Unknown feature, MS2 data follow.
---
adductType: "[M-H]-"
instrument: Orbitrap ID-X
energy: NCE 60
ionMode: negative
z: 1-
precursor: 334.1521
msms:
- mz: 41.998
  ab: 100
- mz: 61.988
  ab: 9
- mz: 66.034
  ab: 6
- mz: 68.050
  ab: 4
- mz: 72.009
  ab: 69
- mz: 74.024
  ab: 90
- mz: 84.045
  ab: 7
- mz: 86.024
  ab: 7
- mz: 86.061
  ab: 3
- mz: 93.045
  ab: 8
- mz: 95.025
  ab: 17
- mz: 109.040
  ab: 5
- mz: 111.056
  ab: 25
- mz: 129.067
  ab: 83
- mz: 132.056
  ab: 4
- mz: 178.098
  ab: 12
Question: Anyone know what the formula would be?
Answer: C15H21N5O4
Question: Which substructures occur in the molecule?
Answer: amide; urea; pyridine; morpholine
Question: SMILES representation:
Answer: NC(=O)C1CN(C(=O)Nc2ccc(N3CCOCC3)nc2)CCO1
